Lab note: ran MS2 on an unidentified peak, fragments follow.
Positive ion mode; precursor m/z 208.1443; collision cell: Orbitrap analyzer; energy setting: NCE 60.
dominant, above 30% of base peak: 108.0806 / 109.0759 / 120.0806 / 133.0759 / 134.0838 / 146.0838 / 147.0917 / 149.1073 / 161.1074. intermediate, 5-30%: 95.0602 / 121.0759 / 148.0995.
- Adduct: [M+H]+
- Theoretical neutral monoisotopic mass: 207.1372
- Composition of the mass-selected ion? C11H18N3O+
- What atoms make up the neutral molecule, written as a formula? C11H17N3O
- Can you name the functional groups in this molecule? secondary amine, imidazole
- Output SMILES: Cn1cnc2c1CCNC21CCOCC1
